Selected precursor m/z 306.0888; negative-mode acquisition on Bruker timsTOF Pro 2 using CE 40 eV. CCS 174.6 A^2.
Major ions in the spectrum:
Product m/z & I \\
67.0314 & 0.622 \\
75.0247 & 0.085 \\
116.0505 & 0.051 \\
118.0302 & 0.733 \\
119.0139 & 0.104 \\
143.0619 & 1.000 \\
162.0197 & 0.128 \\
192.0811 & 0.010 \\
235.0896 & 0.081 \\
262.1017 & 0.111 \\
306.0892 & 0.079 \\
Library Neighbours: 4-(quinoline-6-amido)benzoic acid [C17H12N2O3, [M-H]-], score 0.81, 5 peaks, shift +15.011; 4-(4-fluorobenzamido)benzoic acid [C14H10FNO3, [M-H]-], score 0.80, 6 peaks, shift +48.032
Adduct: [M-H]-
Neutral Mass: 307.0957
Candidate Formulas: C10H13N9OS (-1.0 ppm), C17H13N3O3 (+1.3 ppm), C11H15F2N3O5 (-6.2 ppm), C11H21ClF3NOS (-7.7 ppm); 49 CHNOPSFCl formulas within 10 ppm
Formula: C17H13N3O3
Precursor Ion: C17H12N3O3-
Smiles: O=C(O)c1ccc(NC(=O)c2cccc(-n3cccn3)c2)cc1
